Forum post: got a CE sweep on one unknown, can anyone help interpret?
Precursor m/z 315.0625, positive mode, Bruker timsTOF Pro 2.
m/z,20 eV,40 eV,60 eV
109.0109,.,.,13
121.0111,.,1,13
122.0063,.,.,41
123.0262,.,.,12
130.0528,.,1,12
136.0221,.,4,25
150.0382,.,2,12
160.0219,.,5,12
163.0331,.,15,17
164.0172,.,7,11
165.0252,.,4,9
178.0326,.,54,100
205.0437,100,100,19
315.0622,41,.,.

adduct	[M+H]+
fragments	205.0437 C10H9N2OS+; 163.0331 C8H7N2S+; 123.0262 C7H7S+; 121.0111 C7H5S+; 109.0109 C6H5S+
formula	C16H14N2OS2
name	10-[(phenylsulfanyl)methyl]-7-thia-9,11-diazatricyclo[6.4.0.0,2,6]dodeca-1(8),2(6),9-trien-12-one
smiles	O=c1[nH]c(CSc2ccccc2)nc2sc3c(c12)CCC3
